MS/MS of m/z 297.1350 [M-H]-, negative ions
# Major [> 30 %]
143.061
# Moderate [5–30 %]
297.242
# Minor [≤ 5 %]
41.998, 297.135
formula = C16H18N4O2
fragments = 143.061 C9H7N2-
diagnostic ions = 41.998 = cyanate
class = Amino acids, peptides, and analogues
groups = amide; urea; benzene ring; pyridine; pyrrolidine
smiles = O=C(NCC(=O)N1CCCC1)Nc1ccc2cnccc2c1
instrument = Orbitrap ID-X
collision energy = merged NCE 20/30/60
